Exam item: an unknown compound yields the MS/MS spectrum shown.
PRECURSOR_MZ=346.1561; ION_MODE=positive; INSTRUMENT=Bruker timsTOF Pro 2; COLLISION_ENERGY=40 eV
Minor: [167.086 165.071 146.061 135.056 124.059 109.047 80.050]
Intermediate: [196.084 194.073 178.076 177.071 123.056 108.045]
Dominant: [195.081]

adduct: [M+H]+
formula: C21H19N3O2
groups: amide; benzene ring; pyrimidine
smiles: O=C(c1ccccc1Cc1ccccc1)N1CCc2nc[nH]c(=O)c2C1
